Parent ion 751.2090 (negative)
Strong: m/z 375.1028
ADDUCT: [2M-H]-
FORMULA: C18H20N2O5S
INSTRUMENT: Bruker timsTOF Pro 2
COLLISION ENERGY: 20 eV
CCS: 259.0
